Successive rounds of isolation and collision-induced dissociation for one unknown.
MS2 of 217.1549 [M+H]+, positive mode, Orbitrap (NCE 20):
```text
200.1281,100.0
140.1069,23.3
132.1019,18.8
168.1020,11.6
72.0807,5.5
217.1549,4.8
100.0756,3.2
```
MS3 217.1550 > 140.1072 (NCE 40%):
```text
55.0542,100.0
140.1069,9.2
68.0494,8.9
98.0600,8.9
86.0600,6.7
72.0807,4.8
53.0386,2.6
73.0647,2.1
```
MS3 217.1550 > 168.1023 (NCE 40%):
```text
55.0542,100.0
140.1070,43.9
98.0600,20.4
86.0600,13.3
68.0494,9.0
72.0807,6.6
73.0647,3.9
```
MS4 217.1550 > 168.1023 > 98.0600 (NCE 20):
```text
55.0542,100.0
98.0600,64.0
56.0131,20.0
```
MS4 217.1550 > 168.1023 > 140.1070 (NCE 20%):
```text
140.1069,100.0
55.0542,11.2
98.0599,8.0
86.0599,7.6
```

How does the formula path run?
C10H21N2O3+ -(C2H7NO2)-> C8H14NO+
C10H21N2O3+ -(CH7NO)-> C9H14NO2+ -(C4H6O)-> C5H8NO+
C10H21N2O3+ -(CH7NO)-> C9H14NO2+ -(CO)-> C8H14NO+
1. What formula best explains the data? C10H20N2O3
2. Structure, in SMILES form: COC(=O)C(C)(C)CNC(=O)CCCN
